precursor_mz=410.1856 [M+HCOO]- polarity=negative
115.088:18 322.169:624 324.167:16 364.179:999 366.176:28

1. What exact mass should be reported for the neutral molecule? 365.1870
2. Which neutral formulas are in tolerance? C16H31NO6S (+0.5 ppm), C19H28ClN3O2 (+1.1 ppm), C11H26F3N5O5 (-3.3 ppm); 43 CHNOPSFCl formulas within 10 ppm
3. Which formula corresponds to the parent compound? C19H28ClN3O2
4. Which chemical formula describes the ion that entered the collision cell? C20H29ClN3O4-
5. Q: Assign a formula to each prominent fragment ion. 364.179 C19H27ClN3O2-; 322.169 C17H25ClN3O-
6. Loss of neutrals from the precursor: CH2O2 (formic acid from the adduct) to 364.179
7. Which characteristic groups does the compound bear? amide; tertiary amine; benzene ring; piperidine; aryl chloride
8. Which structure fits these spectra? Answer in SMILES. c1cc(CN2CCC(NC(=O)C(NC(C)=O)C(C)C)CC2)ccc1Cl
9. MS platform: Bruker timsTOF Pro 2
10. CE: stepped 20/40/60 eV
11. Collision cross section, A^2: 203.8
